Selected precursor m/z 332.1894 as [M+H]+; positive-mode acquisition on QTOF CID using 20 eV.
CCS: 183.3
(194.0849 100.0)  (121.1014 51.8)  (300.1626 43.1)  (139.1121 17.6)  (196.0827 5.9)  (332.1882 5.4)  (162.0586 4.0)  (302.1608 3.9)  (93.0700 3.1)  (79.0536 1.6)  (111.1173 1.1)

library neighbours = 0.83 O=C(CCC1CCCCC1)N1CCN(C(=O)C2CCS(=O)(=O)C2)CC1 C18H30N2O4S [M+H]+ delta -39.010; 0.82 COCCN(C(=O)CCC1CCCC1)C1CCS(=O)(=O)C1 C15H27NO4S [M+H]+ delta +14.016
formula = C16H29NO4S
precursor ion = C16H30NO4S+
fragments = 300.1626 C15H26NO3S+, 194.0849 C7H16NO3S+, 162.0586 C6H12NO2S+, 139.1121 C9H15O+, 121.1014 C9H13+
smiles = COCCN(C(=O)CCC1CCCCC1)C1CCS(=O)(=O)C1
